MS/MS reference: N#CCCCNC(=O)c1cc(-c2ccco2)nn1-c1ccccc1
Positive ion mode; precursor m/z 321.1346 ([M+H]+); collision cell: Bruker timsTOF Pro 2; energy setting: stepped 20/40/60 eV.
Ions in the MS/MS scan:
{237.067[100][C14H9N2O2+] 321.136[16][C18H17N4O2+] 154.066[11] 179.061[10][C12H7N2+] 181.076[5][C12H9N2+] 127.055[5] 155.063[5][C10H7N2+] 128.056[4]}
